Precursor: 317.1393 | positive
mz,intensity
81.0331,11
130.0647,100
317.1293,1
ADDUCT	[M+H]+
FORMULA	C19H16N4O
PRECURSOR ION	C19H17N4O+
FRAGMENTS	130.0647 C9H8N+
SMILES	O=C(Cn1ccc2ccccc21)Nc1ccc(-c2ccn[nH]2)cc1
INSTRUMENT	Orbitrap ID-X
COLLISION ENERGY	NCE 30%
